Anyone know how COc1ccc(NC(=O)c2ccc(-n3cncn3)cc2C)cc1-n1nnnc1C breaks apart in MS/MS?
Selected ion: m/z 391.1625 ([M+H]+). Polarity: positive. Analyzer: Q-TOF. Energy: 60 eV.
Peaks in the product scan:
104.0497 : 100
132.0449 : 71
186.0671 : 48
159.0559 : 29
131.0611 : 23
158.0720 : 19
77.0389 : 16
78.0339 : 11
89.0392 : 2
275.0941 : 2
